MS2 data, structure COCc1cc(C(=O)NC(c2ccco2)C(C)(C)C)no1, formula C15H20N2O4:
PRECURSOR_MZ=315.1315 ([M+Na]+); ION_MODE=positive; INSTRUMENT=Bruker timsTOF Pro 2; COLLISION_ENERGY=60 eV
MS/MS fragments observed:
Major (over 30%): 81.033 [C5H5O+] 95.049 [C6H7O+]
Moderate (5 to 30%): 77.037 79.054 109.101 [C8H13+] 121.066 [C8H9O+]
Minor (up to 5%): 107.085 [C8H11+]
CCS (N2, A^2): 186.2
